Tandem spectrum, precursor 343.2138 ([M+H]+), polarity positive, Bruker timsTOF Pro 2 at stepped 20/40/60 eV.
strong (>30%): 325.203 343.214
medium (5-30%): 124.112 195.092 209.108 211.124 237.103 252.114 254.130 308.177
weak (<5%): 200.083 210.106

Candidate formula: C19H26N4O2
Translate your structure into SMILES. CC(C)(O)CN1CCCC(c2nn(-c3ccccc3)cc2C(N)=O)C1
